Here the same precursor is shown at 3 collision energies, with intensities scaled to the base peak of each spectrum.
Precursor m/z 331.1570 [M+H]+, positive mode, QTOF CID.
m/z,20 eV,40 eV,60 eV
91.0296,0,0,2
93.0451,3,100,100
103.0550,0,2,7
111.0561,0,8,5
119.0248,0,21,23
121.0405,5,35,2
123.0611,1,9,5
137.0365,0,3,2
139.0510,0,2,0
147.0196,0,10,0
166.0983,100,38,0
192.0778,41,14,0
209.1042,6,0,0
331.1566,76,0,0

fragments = 192.0778 C9H10N3O2+, 147.0196 C7H3N2O2+, 93.0451 C5H5N2+
formula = C17H19FN4O2
name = 4-({[(1R)-1-(4-fluorophenyl)ethyl]carbamoyl}amino)-N,N-dimethylpyridine-2-carboxamide
smiles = CC(NC(=O)Nc1ccnc(C(=O)N(C)C)c1)c1ccc(F)cc1
